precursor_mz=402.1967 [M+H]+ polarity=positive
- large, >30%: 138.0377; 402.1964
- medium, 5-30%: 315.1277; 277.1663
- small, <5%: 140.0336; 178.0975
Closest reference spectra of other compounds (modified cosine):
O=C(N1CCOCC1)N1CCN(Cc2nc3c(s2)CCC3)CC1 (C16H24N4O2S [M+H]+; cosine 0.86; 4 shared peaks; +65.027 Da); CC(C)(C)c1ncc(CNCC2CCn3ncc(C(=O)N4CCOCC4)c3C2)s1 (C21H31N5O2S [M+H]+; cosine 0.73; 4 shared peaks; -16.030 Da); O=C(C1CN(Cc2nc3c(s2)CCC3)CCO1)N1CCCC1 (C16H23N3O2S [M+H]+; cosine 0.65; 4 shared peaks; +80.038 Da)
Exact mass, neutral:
401.1885
From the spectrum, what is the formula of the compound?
C20H27N5O2S
What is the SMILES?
C1c2c(C(=O)N3CCOCC3)cnn2CCC1CNCc1cnc(C2CC2)s1
Instrument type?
Bruker timsTOF Pro 2
Collision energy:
20 eV
Collision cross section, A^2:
192.1
